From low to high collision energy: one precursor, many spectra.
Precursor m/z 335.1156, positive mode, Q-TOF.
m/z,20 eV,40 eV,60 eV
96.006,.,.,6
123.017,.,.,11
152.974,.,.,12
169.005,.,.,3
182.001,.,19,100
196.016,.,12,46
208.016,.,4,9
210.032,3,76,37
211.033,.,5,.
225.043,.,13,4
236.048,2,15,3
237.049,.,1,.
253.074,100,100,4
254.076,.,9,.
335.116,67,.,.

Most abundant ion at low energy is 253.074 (C8H12F3N4S+); at high energy it is 182.001 (C4H3F3N3S+).
Adduct	[M+H]+
Fragments	253.074 C8H12F3N4S+, 236.048 C8H9F3N3S+, 225.043 C6H8F3N4S+, 210.032 C6H7F3N3S+, 196.016 C5H5F3N3S+, 182.001 C4H3F3N3S+, 152.974 C3F3N2S+
Formula	C13H17F3N4OS
Smiles	C=CCCC(=O)N1CCCN(c2nnc(C(F)(F)F)s2)CC1
